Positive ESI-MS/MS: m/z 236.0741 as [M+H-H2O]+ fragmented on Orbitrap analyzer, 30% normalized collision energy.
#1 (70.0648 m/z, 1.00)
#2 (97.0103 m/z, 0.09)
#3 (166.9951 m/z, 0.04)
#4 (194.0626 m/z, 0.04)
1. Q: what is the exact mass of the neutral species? 253.0773
2. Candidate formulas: C12H15NO3S (+0.5 ppm), C10H9F2N5O (-0.5 ppm), C12H13ClFN3 (-3.2 ppm), C7H16ClN5OS (+3.9 ppm); 9 CHNOPSFCl formulas within 5 ppm
3. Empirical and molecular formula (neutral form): C12H15NO3S
4. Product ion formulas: 194.0626 C10H12NOS+; 97.0103 C5H5S+; 70.0648 C4H8N+
5. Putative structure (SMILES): c1cscc1CC(=O)N1CCCC1CC(=O)O
